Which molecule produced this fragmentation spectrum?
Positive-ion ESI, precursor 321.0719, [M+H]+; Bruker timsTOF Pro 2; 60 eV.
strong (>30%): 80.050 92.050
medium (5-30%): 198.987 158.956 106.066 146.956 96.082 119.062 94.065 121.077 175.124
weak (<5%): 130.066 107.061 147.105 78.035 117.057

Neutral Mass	320.0637
Precursor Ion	C14H18BrN4+
Fragments	198.987 C7H8BrN2+; 158.956 C4H4BrN2+; 106.066 C7H8N+; 92.050 C6H6N+; 80.050 C5H6N+
Formula	C14H17BrN4
Rdbe	8
Groups	tertiary amine, pyridine, piperidine, pyrazole, aryl bromide
Smiles	Brc1cnn(C2CCN(Cc3ccncc3)CC2)c1
Name	4-{[4-(4-bromo-1H-pyrazol-1-yl)piperidin-1-yl]methyl}pyridine
